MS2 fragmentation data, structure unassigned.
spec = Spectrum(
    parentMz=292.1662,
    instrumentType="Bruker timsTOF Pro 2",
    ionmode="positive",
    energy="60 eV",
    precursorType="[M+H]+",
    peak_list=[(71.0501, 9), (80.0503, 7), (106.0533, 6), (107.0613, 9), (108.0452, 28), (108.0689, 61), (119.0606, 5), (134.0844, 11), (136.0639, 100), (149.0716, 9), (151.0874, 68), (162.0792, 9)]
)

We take [M+H]+, so the intact neutral weighs 292.1662 - 1.0073 = 291.1589 Da.
14 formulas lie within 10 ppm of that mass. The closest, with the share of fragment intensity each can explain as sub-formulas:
C8H21N9OS -0.2 ppm, 93%
C15H21N3O3 +2.2 ppm, 100%
C10H22ClN7O +5.1 ppm, 55%
C9H22N7O2P +5.7 ppm, 96%
C8H18FN9O2 +7.5 ppm, 96%
The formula C15H21N3O3 best accounts for the observed fragments, at +2.2 ppm and RDBE 7.
Top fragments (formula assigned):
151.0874 C8H11N2O+, loss of C7H11NO2
136.0639 C7H8N2O+, loss of C8H14NO2
134.0844 C8H10N2+, loss of C7H12NO3
108.0689 C6H8N2+, loss of C9H14NO3
108.0452 C6H6NO+, loss of C9H16N2O2
107.0613 C6H7N2+, loss of C9H15NO3
71.0501 C4H7O+, loss of C11H15N3O2
These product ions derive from COc1ccc(N2CCN(C(=O)C3CCCO3)CC2)nc1, molecular formula C15H21N3O3.
